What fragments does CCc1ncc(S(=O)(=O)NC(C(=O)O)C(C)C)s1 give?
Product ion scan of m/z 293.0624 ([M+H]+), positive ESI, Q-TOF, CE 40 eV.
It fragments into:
86.006 / 3 (C3H4NS+); 99.014 / 8 (C4H5NS+); 112.022 / 5 (C5H6NS+); 113.030 / 100 (C5H7NS+); 114.037 / 54 (C5H8NS+);
178.000 / 21 (C5H8NO2S2+); 193.010 / 24 (C5H9N2O2S2+); 247.057 / 21 (C9H15N2O2S2+)
Ion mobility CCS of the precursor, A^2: 164.3
